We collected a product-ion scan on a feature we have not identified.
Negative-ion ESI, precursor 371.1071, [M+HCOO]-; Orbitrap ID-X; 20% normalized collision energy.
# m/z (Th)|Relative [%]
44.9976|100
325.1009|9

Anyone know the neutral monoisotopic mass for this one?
326.1089
State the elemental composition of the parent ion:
C19H19N2O4S-
Peak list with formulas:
325.1009 C18H17N2O2S-
Looking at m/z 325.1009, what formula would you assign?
C18H17N2O2S-
What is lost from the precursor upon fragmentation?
CH2O2 (formic acid from the adduct) to 325.1009
Neutral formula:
C18H18N2O2S
RDBE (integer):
11
What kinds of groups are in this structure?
amide, pyridine, furan, thiophene
Report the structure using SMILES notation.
Cc1ccsc1CCC(=O)NCc1cncc(-c2ccoc2)c1
